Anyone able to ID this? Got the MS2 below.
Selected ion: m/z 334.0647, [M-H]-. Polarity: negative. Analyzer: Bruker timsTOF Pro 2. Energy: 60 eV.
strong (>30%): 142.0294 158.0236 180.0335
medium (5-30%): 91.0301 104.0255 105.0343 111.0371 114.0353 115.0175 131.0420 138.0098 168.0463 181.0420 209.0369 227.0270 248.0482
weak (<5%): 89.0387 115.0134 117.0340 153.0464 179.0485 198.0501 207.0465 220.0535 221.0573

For [M-H]- the neutral molecule weighs 334.0647 + 1.0073 = 335.0720.
Accurate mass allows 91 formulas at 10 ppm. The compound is C15H11F2N3O4 (+0.6 ppm, 11 rings plus double bonds).
So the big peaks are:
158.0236 C9H4NO2-, loss of C6H6F2N2O2
142.0294 C9H4NO-, loss of C6H6F2N2O3
138.0098 C5HFN3O-, loss of C10H9FO3
131.0420 C5H5F2N2-, loss of C10H5NO4
117.0340 C8H5O-, loss of C7H5F2N3O3
114.0353 C8H4N-, loss of C7H6F2N2O4
104.0255 C5H2N3-, loss of C10H8F2O4
91.0301 C5H3N2-, loss of C10H7F2NO4
89.0387 C7H5-, loss of C8H5F2N3O4
Cleavage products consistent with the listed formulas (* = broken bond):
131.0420 *c1cnn(C)c1C(F)F
117.0340 *c1ccc2oc(*)cc2c1
ID: Cn1ncc(C(=O)Nc2ccc3oc(C(=O)O)cc3c2)c1C(F)F  FORMULA: C15H11F2N3O4
